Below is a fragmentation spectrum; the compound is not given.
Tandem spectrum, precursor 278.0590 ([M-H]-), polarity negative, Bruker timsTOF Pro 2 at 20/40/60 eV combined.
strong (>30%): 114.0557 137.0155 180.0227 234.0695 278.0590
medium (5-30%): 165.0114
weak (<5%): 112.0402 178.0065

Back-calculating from [M-H]-, 278.0590 + 1.0073 yields a neutral mass of 279.0663 Da.
Mass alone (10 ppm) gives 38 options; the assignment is C14H14ClNO3, error +0.2 ppm, RDBE 8.
Sub-formulas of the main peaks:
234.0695 C13H13ClNO-, loss of carbon dioxide (CO2)
180.0227 C9H7ClNO-, loss of C5H6O2
178.0065 C9H5ClNO-, loss of C5H8O2
165.0114 C9H6ClO-, loss of C5H7NO2
137.0155 C8H6Cl-, loss of C6H7NO3
114.0557 C5H8NO2-, loss of C9H5ClO
Structural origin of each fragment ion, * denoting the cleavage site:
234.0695 *C1CCN(C(=O)C2Cc3ccc(Cl)cc32)C1
180.0227 *N(*)C(=O)C1Cc2ccc(Cl)cc21
178.0065 *N(*)C(=O)C1Cc2ccc(Cl)cc21
165.0114 *C(=O)C1Cc2ccc(Cl)cc21
Annotation: O=C(O)C1CCN(C(=O)C2Cc3ccc(Cl)cc32)C1, C14H14ClNO3
